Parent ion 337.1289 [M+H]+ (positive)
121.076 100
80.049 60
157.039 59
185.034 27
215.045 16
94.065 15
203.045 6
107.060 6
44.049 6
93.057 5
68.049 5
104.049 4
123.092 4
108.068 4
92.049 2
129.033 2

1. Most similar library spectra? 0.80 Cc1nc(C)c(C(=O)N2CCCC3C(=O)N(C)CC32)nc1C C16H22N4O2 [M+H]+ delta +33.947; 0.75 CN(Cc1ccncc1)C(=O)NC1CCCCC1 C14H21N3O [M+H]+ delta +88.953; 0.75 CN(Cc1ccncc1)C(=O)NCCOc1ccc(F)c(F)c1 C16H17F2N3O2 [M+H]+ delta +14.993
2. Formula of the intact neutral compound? C18H16N4O3
3. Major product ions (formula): 215.045 C11H7N2O3+; 185.034 C10H5N2O2+; 157.039 C9H5N2O+; 121.076 C7H9N2+; 80.049 C5H6N+
4. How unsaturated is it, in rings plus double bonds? 13
5. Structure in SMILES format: CN(Cc1ccncc1)C(=O)c1cn[nH]c1-c1ccc2c(c1)OCO2
6. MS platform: Orbitrap ID-X
7. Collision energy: NCE 60%
